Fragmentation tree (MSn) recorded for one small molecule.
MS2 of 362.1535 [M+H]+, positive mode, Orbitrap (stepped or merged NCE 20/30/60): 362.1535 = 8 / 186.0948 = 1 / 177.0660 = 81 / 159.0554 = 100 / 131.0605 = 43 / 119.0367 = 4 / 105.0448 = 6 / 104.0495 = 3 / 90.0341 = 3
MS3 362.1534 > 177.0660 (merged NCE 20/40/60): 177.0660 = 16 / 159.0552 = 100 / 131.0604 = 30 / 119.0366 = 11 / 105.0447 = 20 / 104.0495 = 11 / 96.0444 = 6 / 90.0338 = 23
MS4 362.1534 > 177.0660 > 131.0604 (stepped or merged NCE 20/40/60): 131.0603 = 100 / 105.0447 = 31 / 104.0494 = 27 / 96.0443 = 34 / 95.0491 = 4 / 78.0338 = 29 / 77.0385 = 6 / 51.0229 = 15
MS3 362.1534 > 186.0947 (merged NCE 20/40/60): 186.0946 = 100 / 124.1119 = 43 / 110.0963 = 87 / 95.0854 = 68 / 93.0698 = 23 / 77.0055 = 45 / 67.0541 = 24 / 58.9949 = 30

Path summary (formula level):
C18H24N3O3S+ -(C9H8N2O2)-> C9H16NOS+
formula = C18H23N3O3S
smiles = Cc1nc(C(=O)N2CCS(=O)(=O)C3(CCCCC3)C2)c2ccccn12
